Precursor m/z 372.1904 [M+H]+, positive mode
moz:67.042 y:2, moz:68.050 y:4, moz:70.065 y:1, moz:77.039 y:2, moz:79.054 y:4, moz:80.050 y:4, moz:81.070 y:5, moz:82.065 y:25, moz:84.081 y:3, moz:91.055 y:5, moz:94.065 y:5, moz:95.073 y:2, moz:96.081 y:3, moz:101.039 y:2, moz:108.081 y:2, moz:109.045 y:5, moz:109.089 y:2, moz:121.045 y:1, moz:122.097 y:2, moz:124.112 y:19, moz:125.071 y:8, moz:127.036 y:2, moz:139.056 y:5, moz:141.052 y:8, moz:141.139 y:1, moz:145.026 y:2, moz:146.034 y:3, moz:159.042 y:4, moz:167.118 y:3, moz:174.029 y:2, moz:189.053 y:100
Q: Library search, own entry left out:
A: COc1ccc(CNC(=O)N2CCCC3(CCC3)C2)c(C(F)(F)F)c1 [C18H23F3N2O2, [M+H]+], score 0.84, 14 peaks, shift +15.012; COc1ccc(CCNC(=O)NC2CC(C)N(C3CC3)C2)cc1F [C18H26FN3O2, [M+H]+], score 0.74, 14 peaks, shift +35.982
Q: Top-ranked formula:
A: C18H24F3N3O2
Q: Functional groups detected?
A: methoxy, tertiary amine, urea, benzene ring, pyrrolidine, trifluoromethyl
Q: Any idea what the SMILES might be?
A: COc1ccc(CNC(=O)NC2CC(C)N(C3CC3)C2)c(C(F)(F)F)c1
Q: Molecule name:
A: 3-(1-cyclopropyl-5-methylpyrrolidin-3-yl)-1-{[4-methoxy-2-(trifluoromethyl)phenyl]methyl}urea
Q: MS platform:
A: Bruker timsTOF Pro 2
Q: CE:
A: 60 eV
Q: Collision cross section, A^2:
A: 185.3
